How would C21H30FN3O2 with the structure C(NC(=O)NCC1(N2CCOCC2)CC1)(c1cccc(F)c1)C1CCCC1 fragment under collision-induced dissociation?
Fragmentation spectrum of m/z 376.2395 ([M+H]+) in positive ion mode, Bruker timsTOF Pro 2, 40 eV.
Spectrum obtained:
376.2383 2 C21H31FN3O2+
200.1392 5 C9H18N3O2+
183.1136 68 C9H15N2O2+
177.1076 6 C12H14F+
157.1342 20 C8H17N2O+
155.1184 10 C8H15N2O+
153.1031 2
140.1075 100 C8H14NO+
139.0879 13
135.0607 8 C9H8F+
128.1072 5 C7H14NO+
112.0761 33 C6H10NO+
111.0922 7 C6H11N2+
110.0969 3 C7H12N+
109.0450 42 C7H6F+
100.0758 9 C5H10NO+
88.0755 7 C4H10NO+
86.0601 4 C4H8NO+
81.0700 7 C6H9+
70.0652 3 C4H8N+
